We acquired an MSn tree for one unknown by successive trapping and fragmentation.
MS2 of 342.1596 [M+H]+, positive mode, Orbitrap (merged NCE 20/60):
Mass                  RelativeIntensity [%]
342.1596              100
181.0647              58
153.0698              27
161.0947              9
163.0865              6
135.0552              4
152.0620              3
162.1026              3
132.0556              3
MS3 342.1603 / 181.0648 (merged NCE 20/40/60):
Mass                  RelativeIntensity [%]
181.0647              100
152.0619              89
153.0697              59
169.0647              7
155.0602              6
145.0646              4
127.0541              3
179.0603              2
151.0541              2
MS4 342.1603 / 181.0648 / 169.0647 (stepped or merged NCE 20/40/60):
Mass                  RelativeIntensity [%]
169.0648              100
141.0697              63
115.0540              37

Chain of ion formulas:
C22H20N3O+, minus C9H11N3 gives C13H9O+, minus C gives C12H9O+
Which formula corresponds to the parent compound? C22H19N3O. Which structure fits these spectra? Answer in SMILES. CCn1cnc2cc(NC(=O)c3ccccc3-c3ccccc3)ccc21.
